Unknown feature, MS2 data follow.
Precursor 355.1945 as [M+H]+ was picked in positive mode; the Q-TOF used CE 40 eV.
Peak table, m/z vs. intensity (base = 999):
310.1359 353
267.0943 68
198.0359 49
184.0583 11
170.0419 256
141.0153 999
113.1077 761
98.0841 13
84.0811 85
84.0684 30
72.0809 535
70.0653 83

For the [M+H]+ case the neutral comes to 355.1945 - 1.0073 = 354.1872 Da.
Elemental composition C17H24F2N4O2 (+1.4 ppm, RDBE 7), picked from 46 formulas within 10 ppm.
Explaining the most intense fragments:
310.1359 C15H18F2N3O2+, loss of dimethylamine or ethylamine (C2H7N)
170.0419 C8H6F2NO+, loss of C9H19N3O
141.0153 C7H3F2O+, loss of C10H22N4O
113.1077 C6H13N2+, loss of C11H12F2N2O2
84.0811 C5H10N+, loss of C12H15F2N3O2
72.0809 C4H10N+, loss of C13H15F2N3O2
70.0653 C4H8N+, loss of C13H17F2N3O2
Likely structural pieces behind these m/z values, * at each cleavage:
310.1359 *CCN1CCN(C(=O)CNC(=O)c2ccc(F)cc2F)CC1
170.0419 *CNC(=O)c1ccc(F)cc1F
141.0153 *C(=O)c1ccc(F)cc1F
72.0809 *CCN(C)C
Answer: C17H24F2N4O2, CN(C)CCN1CCN(C(=O)CNC(=O)c2ccc(F)cc2F)CC1
